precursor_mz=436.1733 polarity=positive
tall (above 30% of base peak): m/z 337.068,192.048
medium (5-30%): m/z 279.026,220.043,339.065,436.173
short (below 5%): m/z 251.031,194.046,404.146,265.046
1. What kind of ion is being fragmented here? [M+H]+
2. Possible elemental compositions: C16H30ClF3N3O3P (-1.2 ppm), C21H29N3O3S2 (+2.3 ppm), C21H32ClF2NS2 (+6.3 ppm), C20H28ClF2NO5 (+8.3 ppm), C13H30FN5O6S2 (+8.9 ppm); 171 CHNOPSFCl formulas within 10 ppm
3. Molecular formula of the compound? C21H29N3O3S2
4. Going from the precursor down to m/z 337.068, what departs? C6H13N
5. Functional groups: amide, methoxy, thioether, thiophene, pyrimidine
6. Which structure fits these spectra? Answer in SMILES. COCCn1c(SCC(=O)NC2CCCCC2)nc2sc3c(c2c1=O)CCCC3
7. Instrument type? Bruker timsTOF Pro 2
8. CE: 20/40/60 eV combined
9. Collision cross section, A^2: 211.1
